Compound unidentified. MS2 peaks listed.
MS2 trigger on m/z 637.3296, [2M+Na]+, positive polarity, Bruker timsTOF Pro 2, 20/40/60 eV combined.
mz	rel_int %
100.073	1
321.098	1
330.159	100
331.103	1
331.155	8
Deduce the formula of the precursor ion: C32H44F2N6NaO4+
Which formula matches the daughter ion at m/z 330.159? C16H22FN3NaO2+
Write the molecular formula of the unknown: C16H22FN3O2
Present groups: amide, tertiary amine, pyridine, morpholine, aryl fluoride
Tentative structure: CN1CCOC(CN(CC2CC2)C(=O)c2ccc(F)cn2)C1
